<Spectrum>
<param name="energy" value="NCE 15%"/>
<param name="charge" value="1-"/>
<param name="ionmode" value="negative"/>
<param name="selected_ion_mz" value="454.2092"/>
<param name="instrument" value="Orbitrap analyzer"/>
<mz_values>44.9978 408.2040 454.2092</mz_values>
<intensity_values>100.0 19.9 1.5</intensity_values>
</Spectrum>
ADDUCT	[M+HCOO]-
NEUTRAL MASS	409.2114
FORMULA	C22H27N5O3
FRAGMENTS	408.2040 C22H26N5O3-
NEUTRAL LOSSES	CH2O2 (formic acid from the adduct) to 408.2040
RDBE	12
GROUPS	amide, pyridine, piperidine, furan
SMILES	n1c(C)noc1-c1ccc(N2CCCC(C(=O)NC(C)CCc3ccco3)C2)nc1
